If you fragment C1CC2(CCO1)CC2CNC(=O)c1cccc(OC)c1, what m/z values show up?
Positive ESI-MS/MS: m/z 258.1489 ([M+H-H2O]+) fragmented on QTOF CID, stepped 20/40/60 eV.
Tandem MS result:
strong (>30%): 77.0388 [C6H5+] 135.0444 [C8H7O2+]
medium (5-30%): 79.0545 [C6H7+] 91.0547 [C7H7+] 92.0258 [C6H4O+] 107.0494 [C7H7O+] 107.0857 [C8H11+] 121.0650 [C8H9O+] 258.1496 [C16H20NO2+]
weak (<5%): 105.0700 [C8H9+] 152.0716 [C8H10NO2+]
CCS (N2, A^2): 158.9
